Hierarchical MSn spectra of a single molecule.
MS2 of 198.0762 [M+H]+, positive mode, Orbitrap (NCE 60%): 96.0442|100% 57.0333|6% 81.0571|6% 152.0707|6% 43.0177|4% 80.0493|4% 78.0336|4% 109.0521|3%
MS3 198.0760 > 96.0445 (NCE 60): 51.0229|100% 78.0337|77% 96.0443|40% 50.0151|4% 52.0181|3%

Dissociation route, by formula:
C9H12NO4+ -(C4H6O3)-> C5H6NO+
Q: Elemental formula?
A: C9H11NO4
Q: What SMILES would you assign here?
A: CC(O)(Cn1ccccc1=O)C(=O)O
